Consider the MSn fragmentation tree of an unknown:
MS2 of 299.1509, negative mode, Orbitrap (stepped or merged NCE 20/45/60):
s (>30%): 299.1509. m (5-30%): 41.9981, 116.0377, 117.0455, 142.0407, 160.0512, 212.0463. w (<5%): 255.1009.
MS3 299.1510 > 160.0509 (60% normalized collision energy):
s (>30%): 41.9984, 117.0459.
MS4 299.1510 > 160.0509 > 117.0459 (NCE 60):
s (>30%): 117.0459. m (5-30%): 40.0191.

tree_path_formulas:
C16H19N4O2- -(C8H13NO)-> C8H6N3O- -(CHNO)-> C7H5N2-
1. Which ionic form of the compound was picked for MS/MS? [M-H]-
2. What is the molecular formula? C16H20N4O2
3. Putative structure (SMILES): O=C(c1cc2cnccc2[nH]1)N1CCNC(=O)C1CC(C)C
